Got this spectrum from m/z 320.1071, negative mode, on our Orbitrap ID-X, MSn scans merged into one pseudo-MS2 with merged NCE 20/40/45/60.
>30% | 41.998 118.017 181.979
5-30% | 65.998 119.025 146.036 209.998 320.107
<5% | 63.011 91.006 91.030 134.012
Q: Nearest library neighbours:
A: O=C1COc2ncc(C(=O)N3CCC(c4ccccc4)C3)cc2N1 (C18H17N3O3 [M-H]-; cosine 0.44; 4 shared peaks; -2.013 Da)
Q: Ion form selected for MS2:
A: [M-H]-
Q: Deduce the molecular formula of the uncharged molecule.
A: C15H19N3O3S
Q: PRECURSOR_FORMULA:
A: C15H18N3O3S-
Q: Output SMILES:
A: Cc1noc2ncc(S(=O)(=O)NCCC3=CCCCC3)cc12
